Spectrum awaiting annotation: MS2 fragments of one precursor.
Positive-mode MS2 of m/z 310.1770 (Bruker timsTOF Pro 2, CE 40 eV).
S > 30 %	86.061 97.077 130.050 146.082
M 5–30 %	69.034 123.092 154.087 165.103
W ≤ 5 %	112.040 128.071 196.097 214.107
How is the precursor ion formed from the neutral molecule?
[M+H]+
Formula:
C15H23N3O4
Give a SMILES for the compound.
Cc1cc(C)n(C(C)CC(=O)N2CCOCC2CC(=O)O)n1
Q: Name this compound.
2-{4-[3-(3,5-dimethyl-1H-pyrazol-1-yl)butanoyl]morpholin-3-yl}acetic acid
